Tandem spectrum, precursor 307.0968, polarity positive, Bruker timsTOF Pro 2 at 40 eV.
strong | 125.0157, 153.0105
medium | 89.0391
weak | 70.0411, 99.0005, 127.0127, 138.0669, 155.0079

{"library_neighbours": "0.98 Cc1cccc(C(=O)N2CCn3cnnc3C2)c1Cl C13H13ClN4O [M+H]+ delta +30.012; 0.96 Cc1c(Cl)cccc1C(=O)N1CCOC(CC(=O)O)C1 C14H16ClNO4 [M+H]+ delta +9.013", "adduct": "[M+H]+", "candidate_formulas": "C14H15ClN4O2 (+3.8 ppm), C7H17F3N6S2 (-4.2 ppm), C14H14F4O3 (+5.3 ppm); 62 CHNOPSFCl formulas within 10 ppm", "formula": "C14H15ClN4O2", "fragments": "153.0105 C8H6ClO+; 125.0157 C7H6Cl+; 89.0391 C7H5+", "smiles": "c1c(Cl)ccc(C)c1C(=O)NC1CCOC1c1ncn[nH]1"}
